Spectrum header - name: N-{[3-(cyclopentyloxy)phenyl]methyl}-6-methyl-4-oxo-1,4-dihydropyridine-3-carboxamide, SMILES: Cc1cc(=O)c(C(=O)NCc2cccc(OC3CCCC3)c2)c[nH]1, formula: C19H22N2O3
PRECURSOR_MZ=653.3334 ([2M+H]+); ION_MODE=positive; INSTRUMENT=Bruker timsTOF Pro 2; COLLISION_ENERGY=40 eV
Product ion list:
# S [>30%]
327.1708
# M [5-30%]
175.1134 / 259.1099
